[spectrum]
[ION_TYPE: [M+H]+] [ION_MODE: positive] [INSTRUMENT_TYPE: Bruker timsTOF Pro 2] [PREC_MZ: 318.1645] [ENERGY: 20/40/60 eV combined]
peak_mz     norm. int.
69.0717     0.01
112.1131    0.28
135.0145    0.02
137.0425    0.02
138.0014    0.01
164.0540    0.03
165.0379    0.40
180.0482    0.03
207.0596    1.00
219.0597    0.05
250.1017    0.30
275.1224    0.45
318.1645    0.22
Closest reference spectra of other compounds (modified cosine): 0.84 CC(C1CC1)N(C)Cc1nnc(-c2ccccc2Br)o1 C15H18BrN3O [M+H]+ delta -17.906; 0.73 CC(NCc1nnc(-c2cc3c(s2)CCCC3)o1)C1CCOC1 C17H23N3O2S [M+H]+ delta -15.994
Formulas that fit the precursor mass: C12H26F2NO4P (+1.5 ppm), C17H23N3OS (+3.3 ppm), C14H19N7O2 (-8.8 ppm); 31 CHNOPSFCl formulas within 10 ppm
Which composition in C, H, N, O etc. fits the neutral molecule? C17H23N3OS
What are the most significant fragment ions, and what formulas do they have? 275.1224 C15H19N2OS+, 250.1017 C12H16N3OS+, 219.0597 C11H11N2OS+, 207.0596 C10H11N2OS+, 112.1131 C7H14N+
Structure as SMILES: CC(C1CC1)N(C)Cc1nnc(-c2cc3c(s2)CCCC3)o1
